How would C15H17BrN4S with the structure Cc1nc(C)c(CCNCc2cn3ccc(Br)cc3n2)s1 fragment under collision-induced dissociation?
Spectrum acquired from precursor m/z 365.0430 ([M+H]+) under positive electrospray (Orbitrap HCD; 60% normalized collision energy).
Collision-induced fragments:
208.971	100
182.955	68
173.955	5
140.053	3
99.026	6
65.038	3
